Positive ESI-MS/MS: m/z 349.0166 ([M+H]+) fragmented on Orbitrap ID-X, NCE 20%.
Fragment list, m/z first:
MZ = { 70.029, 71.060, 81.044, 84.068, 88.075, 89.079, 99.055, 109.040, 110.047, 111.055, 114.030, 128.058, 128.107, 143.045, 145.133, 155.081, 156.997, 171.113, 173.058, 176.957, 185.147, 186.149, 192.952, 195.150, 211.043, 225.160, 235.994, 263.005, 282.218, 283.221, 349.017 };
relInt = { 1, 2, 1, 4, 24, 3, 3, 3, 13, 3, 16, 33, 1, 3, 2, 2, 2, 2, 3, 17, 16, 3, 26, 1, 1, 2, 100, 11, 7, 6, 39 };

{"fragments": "235.994 C8H8ClFNO2S+, 192.952 C6H3ClFO2S+, 176.957 C6H3ClFOS+, 114.030 C3H4N3O2+, 109.040 C5H5N2O+", "formula": "C11H10ClFN4O4S", "groups": "carboxylic acid; sulfonamide; benzene ring; aryl fluoride; aryl chloride", "smiles": "O=C(O)c1cn(CCNS(=O)(=O)c2ccc(F)c(Cl)c2)nn1"}
